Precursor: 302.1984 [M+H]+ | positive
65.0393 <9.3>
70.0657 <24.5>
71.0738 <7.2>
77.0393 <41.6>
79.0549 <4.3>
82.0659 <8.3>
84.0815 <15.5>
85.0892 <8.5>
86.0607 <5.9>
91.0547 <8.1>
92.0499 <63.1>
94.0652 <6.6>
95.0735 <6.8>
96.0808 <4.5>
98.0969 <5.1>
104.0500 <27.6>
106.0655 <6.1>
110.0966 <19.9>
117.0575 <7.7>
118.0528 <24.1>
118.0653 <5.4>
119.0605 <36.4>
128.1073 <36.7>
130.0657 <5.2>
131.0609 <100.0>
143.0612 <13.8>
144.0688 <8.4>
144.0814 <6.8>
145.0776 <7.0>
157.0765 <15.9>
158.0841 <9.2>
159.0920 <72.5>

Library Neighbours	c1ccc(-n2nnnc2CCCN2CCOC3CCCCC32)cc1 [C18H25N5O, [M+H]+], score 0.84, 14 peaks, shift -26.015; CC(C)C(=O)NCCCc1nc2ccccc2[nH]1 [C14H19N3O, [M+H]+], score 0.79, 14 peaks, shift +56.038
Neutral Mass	301.1903
Formula	C16H23N5O
Smiles	n1nc(CCCN2CC(C)OC(C)C2)n(-c2ccccc2)n1
Instrument	Bruker timsTOF Pro 2
Collision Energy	60 eV
Ccs	174.3
